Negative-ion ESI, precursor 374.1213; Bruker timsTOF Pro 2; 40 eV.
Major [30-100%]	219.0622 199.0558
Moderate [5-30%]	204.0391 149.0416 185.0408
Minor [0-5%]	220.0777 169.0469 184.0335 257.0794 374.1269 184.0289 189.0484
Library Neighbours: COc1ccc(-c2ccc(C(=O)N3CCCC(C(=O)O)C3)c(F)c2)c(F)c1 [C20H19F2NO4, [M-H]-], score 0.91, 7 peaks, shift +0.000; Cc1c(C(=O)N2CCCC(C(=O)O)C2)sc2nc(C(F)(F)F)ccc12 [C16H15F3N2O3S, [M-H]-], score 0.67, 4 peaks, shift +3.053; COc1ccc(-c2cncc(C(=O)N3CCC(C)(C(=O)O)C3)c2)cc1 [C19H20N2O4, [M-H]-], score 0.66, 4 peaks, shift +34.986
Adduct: [M-H]-
Formula: C20H19F2NO4
Smiles: OC(=O)C1CCN(C(=O)c2ccc(-c3ccc(OC)cc3F)cc2F)CC1
